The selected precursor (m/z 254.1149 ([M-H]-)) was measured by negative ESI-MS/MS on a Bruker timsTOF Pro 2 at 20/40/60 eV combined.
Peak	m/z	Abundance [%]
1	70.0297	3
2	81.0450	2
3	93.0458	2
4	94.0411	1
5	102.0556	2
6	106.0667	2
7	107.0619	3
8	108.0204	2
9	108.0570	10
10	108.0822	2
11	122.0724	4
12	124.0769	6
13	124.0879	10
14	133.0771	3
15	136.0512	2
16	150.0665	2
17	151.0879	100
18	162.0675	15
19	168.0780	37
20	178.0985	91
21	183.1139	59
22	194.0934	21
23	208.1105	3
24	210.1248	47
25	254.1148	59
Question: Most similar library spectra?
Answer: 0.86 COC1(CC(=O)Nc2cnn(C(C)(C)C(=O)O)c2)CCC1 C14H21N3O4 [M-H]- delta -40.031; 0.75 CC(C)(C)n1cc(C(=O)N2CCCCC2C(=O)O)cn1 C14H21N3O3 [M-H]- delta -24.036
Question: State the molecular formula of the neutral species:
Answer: C11H17N3O4
Question: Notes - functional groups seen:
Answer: carboxylic acid; amide; methoxy; pyrazole
Question: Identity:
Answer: 2-[4-(3-methoxypropanamido)-1H-pyrazol-1-yl]-2-methylpropanoic acid
Question: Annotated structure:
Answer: COCCC(=O)Nc1cnn(C(C)(C)C(=O)O)c1
